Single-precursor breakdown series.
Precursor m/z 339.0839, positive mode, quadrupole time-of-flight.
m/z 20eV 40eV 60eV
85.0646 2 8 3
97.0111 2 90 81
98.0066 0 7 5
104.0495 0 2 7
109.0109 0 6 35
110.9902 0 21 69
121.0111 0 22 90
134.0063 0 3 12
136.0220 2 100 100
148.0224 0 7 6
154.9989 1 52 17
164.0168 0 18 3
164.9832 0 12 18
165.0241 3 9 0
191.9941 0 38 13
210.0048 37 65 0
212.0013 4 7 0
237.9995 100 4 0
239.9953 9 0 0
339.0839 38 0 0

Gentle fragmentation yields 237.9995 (C10H8NO2S2+) as the main ion, while stronger fragmentation makes 136.0220 (C7H6NS+) the main ion.
What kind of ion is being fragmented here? [M+H]+. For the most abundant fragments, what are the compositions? 237.9995 C10H8NO2S2+, 210.0048 C9H8NOS2+, 191.9941 C9H6NS2+, 164.0168 C8H6NOS+, 136.0220 C7H6NS+, 134.0063 C7H4NS+, 110.9902 C5H3OS+. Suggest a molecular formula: C15H18N2O3S2. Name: N-(oxan-4-yl)-2-({[5-(thiophen-2-yl)-1,2-oxazol-3-yl]methyl}sulfanyl)acetamide. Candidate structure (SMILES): O=C(CSCc1cc(-c2cccs2)on1)NC1CCOCC1.
